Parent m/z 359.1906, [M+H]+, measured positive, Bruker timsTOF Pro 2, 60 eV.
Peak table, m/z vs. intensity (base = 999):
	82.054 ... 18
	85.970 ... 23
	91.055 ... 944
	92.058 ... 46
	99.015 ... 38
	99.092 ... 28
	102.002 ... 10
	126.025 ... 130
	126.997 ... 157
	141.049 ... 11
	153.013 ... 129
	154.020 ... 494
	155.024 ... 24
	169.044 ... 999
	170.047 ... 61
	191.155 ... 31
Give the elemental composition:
C19H26N4OS
Putative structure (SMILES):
CC(C)c1cnc(NC(=O)N2CCCN(Cc3ccccc3)CC2)s1
